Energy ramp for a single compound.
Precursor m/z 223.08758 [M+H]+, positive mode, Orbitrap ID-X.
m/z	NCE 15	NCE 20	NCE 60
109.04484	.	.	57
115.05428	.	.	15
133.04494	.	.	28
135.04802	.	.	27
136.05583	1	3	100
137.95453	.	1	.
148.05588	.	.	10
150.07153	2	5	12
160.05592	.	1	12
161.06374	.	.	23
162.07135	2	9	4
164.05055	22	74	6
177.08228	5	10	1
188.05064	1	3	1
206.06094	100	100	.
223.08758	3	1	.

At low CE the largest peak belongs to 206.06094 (C11H9FNO2+); by high CE, 136.05583 (C8H7FN+) is largest.
1. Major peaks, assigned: 206.06094 C11H9FNO2+, 161.06374 C10H8FN+, 160.05592 C10H7FN+, 150.07153 C9H9FN+, 148.05588 C9H7FN+, 136.05583 C8H7FN+, 135.04802 C8H6FN+, 133.04494 C9H6F+
2. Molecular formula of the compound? C11H11FN2O2
3. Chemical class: Indoles and derivatives
4. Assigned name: 6-Fluoro-DL-tryptophan
5. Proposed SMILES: NC(Cc1c[nH]c2cc(F)ccc12)C(=O)O
